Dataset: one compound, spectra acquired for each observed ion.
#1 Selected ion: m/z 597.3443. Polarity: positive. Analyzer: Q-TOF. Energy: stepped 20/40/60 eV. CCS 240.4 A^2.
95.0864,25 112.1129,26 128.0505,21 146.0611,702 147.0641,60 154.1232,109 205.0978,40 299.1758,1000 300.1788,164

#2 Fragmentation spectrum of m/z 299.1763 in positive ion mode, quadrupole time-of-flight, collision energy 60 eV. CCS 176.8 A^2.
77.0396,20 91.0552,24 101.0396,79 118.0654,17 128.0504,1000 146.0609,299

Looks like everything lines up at 298.1685 from 597.3443 as [2M+H]+, 298.1690 from 299.1763 as [M+H]+ neutral.
Candidate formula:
C18H22N2O2
Note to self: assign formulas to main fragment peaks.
from the [M+H]+ precursor, 146.0609 C9H8NO+, 128.0504 C9H6N+, 101.0396 C8H5+
Canonical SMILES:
C1CC2(C1)CC(NC(=O)CC1CC(=O)Nc3ccccc31)C2
